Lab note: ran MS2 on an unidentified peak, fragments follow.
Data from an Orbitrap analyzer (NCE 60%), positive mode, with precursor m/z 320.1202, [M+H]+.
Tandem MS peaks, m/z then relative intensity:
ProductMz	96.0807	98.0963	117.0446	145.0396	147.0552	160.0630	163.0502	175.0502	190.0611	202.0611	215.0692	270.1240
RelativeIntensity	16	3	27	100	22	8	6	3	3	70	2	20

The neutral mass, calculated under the [M+H]+ assumption, is 320.1202 - 1.0073 = 319.1129 Da.
28 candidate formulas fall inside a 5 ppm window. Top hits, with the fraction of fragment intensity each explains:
C16H15F2N3O2 -1.0 ppm, 100%
C7H17F3N7O2P -1.3 ppm, 90%
C19H14FN3O +2.6 ppm, 63%
C11H13N9O3 -3.8 ppm, 93%
C11H13N9O3 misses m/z 270.1240; C16H15F2N3O2 gets it as C15H16N3O2+.
Of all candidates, C16H15F2N3O2 explains the product ions best (-1.0 ppm, RDBE 10).
My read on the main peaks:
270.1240 C15H16N3O2+, loss of CF2
202.0611 C10H8N3O2+, loss of C6H8F2
190.0611 C9H8N3O2+, loss of C7H8F2
147.0552 C8H7N2O+, loss of C8H9F2NO
145.0396 C8H5N2O+, loss of C8H11F2NO
117.0446 C7H5N2+, loss of C9H11F2NO2
96.0807 C6H10N+, loss of C10H6F2N2O2
Observed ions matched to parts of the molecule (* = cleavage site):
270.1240 *CC1(*)CCN(C(=O)c2cc3ccncc3c(=O)[nH]2)CC1
190.0611 *N(*)C(=O)c1cc2ccncc2c(=O)[nH]1
147.0552 *c1cc2ccncc2c(=O)[nH]1
145.0396 *c1cc2ccncc2c(=O)[nH]1
Note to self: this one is O=C(c1cc2ccncc2c(=O)[nH]1)N1CCC2(CC1)CC2(F)F, C16H15F2N3O2.
